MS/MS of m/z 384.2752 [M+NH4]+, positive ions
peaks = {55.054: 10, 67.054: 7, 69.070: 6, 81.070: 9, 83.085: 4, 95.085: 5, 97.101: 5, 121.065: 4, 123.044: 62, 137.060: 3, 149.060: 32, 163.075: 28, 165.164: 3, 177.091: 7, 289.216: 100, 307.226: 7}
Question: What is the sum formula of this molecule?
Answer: C21H34O5
Question: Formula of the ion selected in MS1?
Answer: C21H38NO5+
Question: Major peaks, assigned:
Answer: 289.216 C19H29O2+; 149.060 C9H9O2+; 123.044 C7H7O2+
Question: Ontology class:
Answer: Fatty Acyls / Fatty alcohols
Question: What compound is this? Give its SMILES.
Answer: CC(=O)OC(CCCCCCCCCC(C)O)Cc1cc(O)cc(O)c1
Question: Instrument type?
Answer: Orbitrap ID-X
Question: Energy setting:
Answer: stepped or merged NCE 20/30/60
